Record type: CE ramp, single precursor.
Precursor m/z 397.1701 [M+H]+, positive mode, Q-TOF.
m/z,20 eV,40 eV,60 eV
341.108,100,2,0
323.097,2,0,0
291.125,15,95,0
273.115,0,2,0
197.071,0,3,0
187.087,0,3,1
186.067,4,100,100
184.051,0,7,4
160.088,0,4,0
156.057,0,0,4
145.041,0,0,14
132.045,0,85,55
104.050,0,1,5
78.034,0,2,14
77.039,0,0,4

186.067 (C10H8N3O+) becomes the base peak at high energy, while 341.108 (C17H17N4O2S+) holds that role at low energy.
Q: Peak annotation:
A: 341.108 C17H17N4O2S+; 291.125 C17H15N4O+; 186.067 C10H8N3O+; 132.045 C8H6NO+; 78.034 C5H4N+
Q: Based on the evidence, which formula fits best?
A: C21H24N4O2S
Q: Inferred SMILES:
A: Cc1c(C(=O)Nc2cccc(CS(=O)C(C)(C)C)c2)cnn1-c1ccccn1
